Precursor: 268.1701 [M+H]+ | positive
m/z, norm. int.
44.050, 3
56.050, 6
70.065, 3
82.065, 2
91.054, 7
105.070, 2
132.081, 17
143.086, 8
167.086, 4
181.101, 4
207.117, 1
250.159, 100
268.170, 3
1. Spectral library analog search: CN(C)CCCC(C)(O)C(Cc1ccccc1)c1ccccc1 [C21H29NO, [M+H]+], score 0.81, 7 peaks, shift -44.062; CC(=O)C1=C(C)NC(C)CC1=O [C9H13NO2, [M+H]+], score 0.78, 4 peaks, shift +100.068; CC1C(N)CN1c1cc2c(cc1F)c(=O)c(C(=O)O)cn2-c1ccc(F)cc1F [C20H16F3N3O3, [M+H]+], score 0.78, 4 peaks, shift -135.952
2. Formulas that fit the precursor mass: C18H21NO (+1.9 ppm), C15H22FNO2 (-2.4 ppm), C8H19F2N7O (+3.4 ppm), C10H25N3O3S (+4.3 ppm); 6 CHNOPSFCl formulas within 5 ppm
3. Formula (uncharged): C18H21NO
4. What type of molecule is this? Benzene and substituted derivatives / Diphenylmethanes
5. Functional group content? alcohol; secondary amine; benzene ring; piperidine
6. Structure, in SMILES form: OC(c1ccccc1)(c1ccccc1)C1CCNCC1
7. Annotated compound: Azacyclonol
8. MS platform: Orbitrap ID-X
9. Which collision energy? 20% (normalized)
